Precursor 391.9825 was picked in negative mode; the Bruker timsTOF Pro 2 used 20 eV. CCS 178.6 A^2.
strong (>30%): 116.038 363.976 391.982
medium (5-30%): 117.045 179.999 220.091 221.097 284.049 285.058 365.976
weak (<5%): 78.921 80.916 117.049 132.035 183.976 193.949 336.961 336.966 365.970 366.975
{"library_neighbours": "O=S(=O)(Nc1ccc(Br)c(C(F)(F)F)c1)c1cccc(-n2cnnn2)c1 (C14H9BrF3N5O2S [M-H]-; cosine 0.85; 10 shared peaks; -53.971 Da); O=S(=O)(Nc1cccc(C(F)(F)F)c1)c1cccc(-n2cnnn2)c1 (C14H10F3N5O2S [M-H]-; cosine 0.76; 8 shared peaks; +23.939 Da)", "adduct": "[M-H]-", "formula": "C14H12BrN5O2S", "rdbe": "11", "smiles": "Cc1cc(NS(=O)(=O)c2cccc(-n3cnnn3)c2)ccc1Br"}
